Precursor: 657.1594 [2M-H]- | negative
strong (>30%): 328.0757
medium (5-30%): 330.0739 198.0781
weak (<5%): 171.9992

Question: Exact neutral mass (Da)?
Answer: 329.0830
Question: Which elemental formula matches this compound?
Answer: C15H17ClFNO4
Question: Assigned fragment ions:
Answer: 328.0757 C15H16ClFNO4-
Question: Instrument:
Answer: Bruker timsTOF Pro 2
Question: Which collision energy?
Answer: 40 eV
Question: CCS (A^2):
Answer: 235.2
